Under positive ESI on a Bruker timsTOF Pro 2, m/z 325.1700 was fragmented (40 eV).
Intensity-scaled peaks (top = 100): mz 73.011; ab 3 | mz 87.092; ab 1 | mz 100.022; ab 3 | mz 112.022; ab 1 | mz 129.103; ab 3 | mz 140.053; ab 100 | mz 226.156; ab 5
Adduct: [M+H]+
Formula: C15H24N4O2S
Smiles: CC(=O)N1CCN(C(=O)CNC(C)(C)c2ncc(C)s2)CC1
